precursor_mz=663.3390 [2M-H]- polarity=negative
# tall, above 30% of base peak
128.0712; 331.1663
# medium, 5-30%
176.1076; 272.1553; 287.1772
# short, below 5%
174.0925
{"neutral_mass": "332.1736", "formula": "C18H24N2O4", "precursor_ion": "C36H47N4O8-", "fragments": "331.1663 C18H23N2O4-, 287.1772 C17H23N2O2-, 128.0712 C6H10NO2-", "groups": "carboxylic acid, amide, benzene ring, piperidine", "smiles": "Cc1ccc(C)c(C(=O)N(C)CC(=O)N2CCC(C(=O)O)CC2)c1", "instrument": "Bruker timsTOF Pro 2", "collision_energy": "60 eV", "ccs": "262.8"}
